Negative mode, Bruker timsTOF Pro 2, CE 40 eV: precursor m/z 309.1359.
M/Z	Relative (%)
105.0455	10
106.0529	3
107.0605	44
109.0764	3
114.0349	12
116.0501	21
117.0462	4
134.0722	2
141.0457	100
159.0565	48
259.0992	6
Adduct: [M-H]-
Candidate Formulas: C17H18N4O2 (+0.6 ppm), C16H22O6 (+5.0 ppm), C17H23FO2S (+9.3 ppm); 32 CHNOPSFCl formulas within 10 ppm
Formula: C17H18N4O2
Fragments: 159.0565 C9H7N2O-; 141.0457 C9H5N2-; 116.0501 C8H6N-; 114.0349 C8H4N-; 107.0605 C6H7N2-
Rdbe: 11
Groups: amide; methoxy; benzene ring; indole; pyrrolidine; imidazole
Smiles: COC1CC(c2ncc[nH]2)N(C(=O)c2cccc3cc[nH]c23)C1
